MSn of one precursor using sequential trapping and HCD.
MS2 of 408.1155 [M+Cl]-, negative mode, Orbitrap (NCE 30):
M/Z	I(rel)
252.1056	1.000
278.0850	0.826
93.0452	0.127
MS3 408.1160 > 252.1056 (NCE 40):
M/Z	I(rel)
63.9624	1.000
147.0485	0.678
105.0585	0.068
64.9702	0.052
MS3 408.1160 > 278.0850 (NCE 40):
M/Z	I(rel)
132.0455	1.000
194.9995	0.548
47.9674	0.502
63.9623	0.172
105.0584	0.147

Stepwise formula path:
C19H23ClN3O3S- -(C6H5ClN2O)-> C13H18NO2S-
C19H23ClN3O3S- -(C5H7ClN2)-> C14H16NO3S-
formula: C19H23N3O3S
smiles: O=C(Nc1cccnc1)Nc1cccc(CS(=O)(=O)C2CCCCC2)c1
